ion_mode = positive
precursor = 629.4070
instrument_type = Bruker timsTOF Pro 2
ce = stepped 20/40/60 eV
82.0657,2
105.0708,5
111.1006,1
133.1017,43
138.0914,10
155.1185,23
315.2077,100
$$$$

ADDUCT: [2M+H]+
FORMULA: C19H26N2O2
FRAGMENTS: 315.2077 C19H27N2O2+, 155.1185 C8H15N2O+, 138.0914 C8H12NO+, 133.1017 C10H13+, 105.0708 C8H9+
SMILES: C1(NC(=O)C(C)(C)c2ccccc2C)CCC(=O)NC12CCC2
